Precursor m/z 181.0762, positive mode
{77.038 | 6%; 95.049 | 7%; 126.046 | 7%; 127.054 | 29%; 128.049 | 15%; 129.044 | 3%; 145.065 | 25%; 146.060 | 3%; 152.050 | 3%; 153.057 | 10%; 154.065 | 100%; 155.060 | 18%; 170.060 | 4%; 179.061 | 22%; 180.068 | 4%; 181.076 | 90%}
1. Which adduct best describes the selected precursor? [M+H]+
2. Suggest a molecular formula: C12H8N2
3. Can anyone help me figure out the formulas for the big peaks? 180.068 C12H8N2+, 77.038 C6H5+
4. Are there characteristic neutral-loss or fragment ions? 77.038 = phenyl
5. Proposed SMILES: c1cnc2c(c1)ccc1cccnc12
6. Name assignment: 1,10-phenanthroline
7. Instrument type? Orbitrap ID-X
8. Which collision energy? 75% (normalized)
